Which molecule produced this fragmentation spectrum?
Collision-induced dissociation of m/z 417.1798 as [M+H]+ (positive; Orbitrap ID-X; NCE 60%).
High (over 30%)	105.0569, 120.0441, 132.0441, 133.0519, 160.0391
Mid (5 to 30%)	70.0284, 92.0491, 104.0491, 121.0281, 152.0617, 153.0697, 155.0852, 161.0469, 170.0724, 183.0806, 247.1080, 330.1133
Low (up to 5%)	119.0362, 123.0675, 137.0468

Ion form [M+H]+; neutral M computed as 417.1798 - 1.0073 = 416.1725.
Searched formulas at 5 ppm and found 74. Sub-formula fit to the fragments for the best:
C19H25N6O3P -0.1 ppm, 100%
C20H25ClN6O2 -0.5 ppm, 100%
C15H22F2N8O4 -1.6 ppm, 100%
C25H24N2O4 -2.6 ppm, 100%
Rather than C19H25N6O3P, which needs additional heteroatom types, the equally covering C25H24N2O4 is selected (-2.6 ppm, RDBE 15).
So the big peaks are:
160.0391 C9H6NO2+, loss of C16H19NO2
133.0519 C8H7NO+, loss of C17H18NO3
132.0441 C8H6NO+, loss of C17H19NO3
120.0441 C7H6NO+, loss of C18H19NO3
105.0569 C7H7N+, loss of C18H18NO4
Everything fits O=C(COc1ccc(-c2ccccc2)cc1)Nc1ccc(C(=O)N2CCOCC2)cc1, a C25H24N2O4 molecule.
